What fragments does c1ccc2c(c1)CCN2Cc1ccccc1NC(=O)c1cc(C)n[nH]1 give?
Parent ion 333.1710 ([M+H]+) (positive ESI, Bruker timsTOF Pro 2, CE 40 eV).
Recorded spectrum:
major (above 30% of base peak)	95.0604 132.0447 [C8H6NO+] 214.0978 [C12H12N3O+] 109.0398 [C5H5N2O+]
moderate (5-30%)	106.0654 [C7H8N+]
minor (below 5%)	186.1031 [C11H12N3+]
CCS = 178.6
